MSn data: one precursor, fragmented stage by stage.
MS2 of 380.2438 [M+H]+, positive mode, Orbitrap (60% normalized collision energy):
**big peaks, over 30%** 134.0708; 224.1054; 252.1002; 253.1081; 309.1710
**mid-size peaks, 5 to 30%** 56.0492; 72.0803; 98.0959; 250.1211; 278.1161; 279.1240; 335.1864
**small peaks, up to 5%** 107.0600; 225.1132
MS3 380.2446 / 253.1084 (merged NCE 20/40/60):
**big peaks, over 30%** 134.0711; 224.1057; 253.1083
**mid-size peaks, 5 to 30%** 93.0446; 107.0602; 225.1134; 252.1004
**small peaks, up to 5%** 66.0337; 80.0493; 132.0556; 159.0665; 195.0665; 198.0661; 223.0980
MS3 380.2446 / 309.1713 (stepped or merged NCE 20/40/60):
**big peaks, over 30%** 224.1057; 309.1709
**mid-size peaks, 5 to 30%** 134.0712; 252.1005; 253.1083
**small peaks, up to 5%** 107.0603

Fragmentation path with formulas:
C22H30N5O+, minus C8H17N gives C14H13N4O+
C22H30N5O+, minus C4H9N gives C18H21N4O+
1. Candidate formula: C22H29N5O
2. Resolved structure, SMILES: CCCCOc1ccc(-c2cc3c(N4CCN(CC)CC4)nccn3n2)cc1
3. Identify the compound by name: 1-[2-(4-BUTOXYPHENYL)PYRAZOLO[1,5-A]PYRAZIN-4-YL]-4-ETHYLPIPERAZINE
